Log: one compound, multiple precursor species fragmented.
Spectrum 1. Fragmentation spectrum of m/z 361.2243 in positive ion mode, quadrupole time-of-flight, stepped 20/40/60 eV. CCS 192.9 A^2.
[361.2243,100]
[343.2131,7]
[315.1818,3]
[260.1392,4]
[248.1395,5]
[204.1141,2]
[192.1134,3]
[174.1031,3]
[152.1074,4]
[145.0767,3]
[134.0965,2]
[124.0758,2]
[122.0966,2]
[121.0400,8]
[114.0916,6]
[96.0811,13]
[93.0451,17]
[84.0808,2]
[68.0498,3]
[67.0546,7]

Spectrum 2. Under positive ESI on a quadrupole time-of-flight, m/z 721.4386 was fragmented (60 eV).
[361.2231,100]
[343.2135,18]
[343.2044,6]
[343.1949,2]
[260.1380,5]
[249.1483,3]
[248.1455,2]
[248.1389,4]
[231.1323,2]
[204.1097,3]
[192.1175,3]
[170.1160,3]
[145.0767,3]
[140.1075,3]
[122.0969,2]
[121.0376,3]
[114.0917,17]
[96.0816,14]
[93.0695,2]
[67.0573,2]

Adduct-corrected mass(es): 360.2170 from 361.2243 as [M+H]+; 360.2157 from 721.4386 as [2M+H]+.
{"formula": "C19H28N4O3", "fragments": "from the [2M+H]+ precursor, 361.2231 C19H29N4O3+; 343.2135 C19H27N4O2+; 260.1380 C14H18N3O2+; 114.0917 C6H12NO+; 96.0816 C6H10N+", "smiles": "Cc1cnc(C(=O)N2CC(C)(C)OC3(CN(CC4(O)CCC4)C3)C2)cn1", "name": "1-{[6,6-dimethyl-8-(5-methylpyrazine-2-carbonyl)-5-oxa-2,8-diazaspiro[3.5]nonan-2-yl]methyl}cyclobutan-1-ol"}
